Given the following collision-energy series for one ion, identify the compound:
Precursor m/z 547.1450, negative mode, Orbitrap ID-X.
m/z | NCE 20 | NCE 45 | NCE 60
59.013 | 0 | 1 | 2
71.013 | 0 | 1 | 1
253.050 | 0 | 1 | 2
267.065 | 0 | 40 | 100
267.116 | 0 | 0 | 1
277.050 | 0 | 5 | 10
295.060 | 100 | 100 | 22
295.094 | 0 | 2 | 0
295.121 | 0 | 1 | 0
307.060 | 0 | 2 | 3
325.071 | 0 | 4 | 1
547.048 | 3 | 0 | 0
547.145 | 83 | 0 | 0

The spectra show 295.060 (C17H11O5-) as the strongest signal at low energy, with 267.065 (C16H11O4-) taking its place at high energy.
{"adduct": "[M-H]-", "fragments": "295.060 C17H11O5-, 267.065 C16H11O4-", "formula": "C26H28O13", "class": "Isoflavonoids", "np_class": "Shikimates and Phenylpropanoids / Isoflavonoids", "smiles": "O=c1c(-c2ccc(O)cc2)coc2c(C3OC(COC4OCC(O)C(O)C4O)C(O)C(O)C3O)c(O)ccc12", "name": "Puerarin 6''-O-xyloside", "main_family": "Fabaceae"}
